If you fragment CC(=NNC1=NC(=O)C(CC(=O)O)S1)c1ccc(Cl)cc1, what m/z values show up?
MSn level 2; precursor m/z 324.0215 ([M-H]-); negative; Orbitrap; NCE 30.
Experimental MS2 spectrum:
[280.033:25;246.045:34;226.022:16;221.049:22;208.995:100;192.034:51;70.030:30;57.975:31]
